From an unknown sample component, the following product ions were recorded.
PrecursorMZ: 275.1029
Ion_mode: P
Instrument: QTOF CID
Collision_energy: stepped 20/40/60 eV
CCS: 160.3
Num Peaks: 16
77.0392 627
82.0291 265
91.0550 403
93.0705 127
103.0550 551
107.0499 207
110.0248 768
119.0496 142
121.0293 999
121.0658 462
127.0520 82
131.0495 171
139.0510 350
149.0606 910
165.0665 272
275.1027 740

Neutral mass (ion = [M+H]+): 275.1029 - 1.0073 = 274.0956 Da.
10 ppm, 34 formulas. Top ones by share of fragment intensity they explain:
C14H14N2O4 +1.0 ppm, 100%
C8H15N6O3P +4.7 ppm, 100%
C12H13F3N2O2 +9.9 ppm, 100%
Fragment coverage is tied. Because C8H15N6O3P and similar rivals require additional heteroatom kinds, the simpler C14H14N2O4 is chosen (+1.0 ppm; RDBE 9).
Observed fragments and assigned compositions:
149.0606 C9H9O2+, loss of C5H6N2O2
121.0658 C8H9O+, loss of C6H6N2O3
121.0293 C7H5O2+, loss of C7H10N2O2
110.0248 C5H4NO2+, loss of C9H11NO2
103.0550 C8H7+, loss of C6H8N2O4
91.0550 C7H7+, loss of C7H8N2O4
77.0392 C6H5+, loss of C8H10N2O4; phenyl
The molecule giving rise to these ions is Cc1cc(C(=O)NCC2COc3ccccc3O2)on1 (C14H14N2O4).
